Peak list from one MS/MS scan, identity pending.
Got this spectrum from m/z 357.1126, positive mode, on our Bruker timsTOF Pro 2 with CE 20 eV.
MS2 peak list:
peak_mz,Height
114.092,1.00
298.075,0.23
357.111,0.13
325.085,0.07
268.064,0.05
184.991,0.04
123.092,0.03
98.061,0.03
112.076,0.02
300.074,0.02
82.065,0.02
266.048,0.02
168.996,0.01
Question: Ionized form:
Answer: [M+H]+
Question: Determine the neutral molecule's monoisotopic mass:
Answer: 356.1042
Question: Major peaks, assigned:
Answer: 325.085 C14H17N2O5S+, 298.075 C13H16NO5S+, 114.092 C6H12NO+
Question: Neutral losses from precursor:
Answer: CH4O (methanol) to 325.085
Question: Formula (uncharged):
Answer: C15H20N2O6S
Question: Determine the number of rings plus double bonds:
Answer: 7
Question: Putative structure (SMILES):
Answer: CNC(=O)C1(COC)CCCN1S(=O)(=O)c1ccc2c(c1)OCO2
